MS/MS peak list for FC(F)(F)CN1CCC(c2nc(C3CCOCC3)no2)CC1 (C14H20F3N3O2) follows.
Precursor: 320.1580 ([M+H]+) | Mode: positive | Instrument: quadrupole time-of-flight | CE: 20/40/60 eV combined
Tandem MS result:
92.031	13
112.037	36
127.088	8
137.071	3
166.084	2
176.069	4
194.079	8
236.101	41
320.159	100
Ion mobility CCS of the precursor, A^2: 177.5
